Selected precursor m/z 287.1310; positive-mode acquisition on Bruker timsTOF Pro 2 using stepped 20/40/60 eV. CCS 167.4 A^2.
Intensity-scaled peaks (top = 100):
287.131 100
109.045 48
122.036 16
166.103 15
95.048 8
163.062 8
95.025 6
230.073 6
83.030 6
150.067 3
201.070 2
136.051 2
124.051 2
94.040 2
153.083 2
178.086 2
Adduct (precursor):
[M+H]+
What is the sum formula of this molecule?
C15H15FN4O
Write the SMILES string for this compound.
c1ncc(C(=O)N(Cc2cccc(F)c2)C2CC2)c(N)n1
